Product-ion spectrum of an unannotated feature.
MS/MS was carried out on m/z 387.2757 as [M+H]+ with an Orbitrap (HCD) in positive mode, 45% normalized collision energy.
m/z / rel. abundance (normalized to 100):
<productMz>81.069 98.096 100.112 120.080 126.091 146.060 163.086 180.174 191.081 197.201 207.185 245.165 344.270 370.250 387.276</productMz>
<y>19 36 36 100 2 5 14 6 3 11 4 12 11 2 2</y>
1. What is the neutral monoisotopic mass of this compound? 386.2682
2. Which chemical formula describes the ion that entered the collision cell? C22H35N4O2+
3. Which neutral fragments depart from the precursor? CHNO (isocyanic acid) to 344.270
4. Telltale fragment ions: 120.080 = phenylalanine immonium
5. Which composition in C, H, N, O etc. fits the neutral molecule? C22H34N4O2
6. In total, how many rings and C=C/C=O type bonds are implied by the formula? 8
7. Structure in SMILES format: CC1CCN(C2CCC(NC(=O)C(Cc3ccccc3)NC(N)=O)CC2)CC1
